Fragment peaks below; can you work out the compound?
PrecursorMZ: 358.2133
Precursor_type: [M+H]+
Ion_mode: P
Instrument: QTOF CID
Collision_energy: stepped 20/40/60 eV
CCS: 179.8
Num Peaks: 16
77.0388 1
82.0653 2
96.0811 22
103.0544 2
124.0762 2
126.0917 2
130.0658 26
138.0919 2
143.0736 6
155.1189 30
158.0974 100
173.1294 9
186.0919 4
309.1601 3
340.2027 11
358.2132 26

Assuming [M+H]+, what neutral mass results? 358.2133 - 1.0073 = 357.2060 Da.
41 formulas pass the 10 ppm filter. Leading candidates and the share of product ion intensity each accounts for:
C20H27N3O3 +2.2 ppm, 99%
C14H28N7O2P +5.1 ppm, 98%
C13H24FN9O2 +6.5 ppm, 97%
Tied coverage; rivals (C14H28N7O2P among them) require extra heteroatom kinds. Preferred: C20H27N3O3, +2.2 ppm, RDBE 9.
Fragment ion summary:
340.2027 C20H26N3O2+, loss of water (H2O)
158.0974 C11H12N+, loss of C9H16N2O3
155.1189 C8H15N2O+, loss of C12H13NO2
130.0658 C9H8N+, loss of C11H20N2O3; indolylmethyl (quinolinium)
96.0811 C6H10N+, loss of C14H18N2O3
Fragment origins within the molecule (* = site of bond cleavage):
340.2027 *C1(CC(=O)NC)CCCN(C(=O)Cc2cn(CC)c3ccccc23)C1
158.0974 *Cc1cn(CC)c2ccccc12
155.1189 *N1CCCC(*)(CC(=O)NC)C1
Result: 2-{1-[2-(1-ethyl-1H-indol-3-yl)acetyl]-3-hydroxypiperidin-3-yl}-N-methylacetamide | C20H27N3O3 | CCn1cc(CC(=O)N2CCCC(O)(CC(=O)NC)C2)c2ccccc21
